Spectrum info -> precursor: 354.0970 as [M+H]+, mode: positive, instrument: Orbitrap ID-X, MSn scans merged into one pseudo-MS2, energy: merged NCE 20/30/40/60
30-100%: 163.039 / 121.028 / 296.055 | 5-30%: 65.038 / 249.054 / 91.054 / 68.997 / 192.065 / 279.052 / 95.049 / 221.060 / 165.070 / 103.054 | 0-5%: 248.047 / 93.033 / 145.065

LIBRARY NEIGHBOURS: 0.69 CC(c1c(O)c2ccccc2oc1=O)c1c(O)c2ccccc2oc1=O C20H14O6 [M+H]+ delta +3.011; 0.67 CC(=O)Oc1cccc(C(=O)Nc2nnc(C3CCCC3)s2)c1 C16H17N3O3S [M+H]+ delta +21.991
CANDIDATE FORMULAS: C19H15NO6 (-0.6 ppm), C10H23ClF2N3O2PS (-2.3 ppm), C11H23Cl2F2N3OS (-2.8 ppm), C11H18F2N5O2PS (+2.9 ppm), C16H16FNO7 (-3.8 ppm); 48 CHNOPSFCl formulas within 5 ppm
FORMULA: C19H15NO6
FRAGMENTS: 296.055 C16H10NO5+; 279.052 C16H9NO4+; 249.054 C16H9O3+; 221.060 C15H9O2+; 192.065 C10H10NO3+; 163.039 C9H7O3+; 121.028 C7H5O2+; 91.054 C7H7+
SMILES: CC(=O)CC(c1ccc([N+](=O)[O-])cc1)c1c(O)c2ccccc2oc1=O
NAME: Acenocoumarol
